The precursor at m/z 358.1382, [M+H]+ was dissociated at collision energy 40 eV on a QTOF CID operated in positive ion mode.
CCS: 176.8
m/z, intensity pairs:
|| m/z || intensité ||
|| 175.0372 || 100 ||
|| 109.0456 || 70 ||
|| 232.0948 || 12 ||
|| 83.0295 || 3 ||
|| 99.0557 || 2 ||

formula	C16H18F3N3O3
precursor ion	C16H19F3N3O3+
fragments	232.0948 C11H13F3NO+; 175.0372 C8H6F3O+
rdbe	8
groups	amide; secondary amine; benzene ring; trifluoromethyl
smiles	c1(C)cc(NC(=O)C(CC)NCc2ccccc2OC(F)(F)F)no1
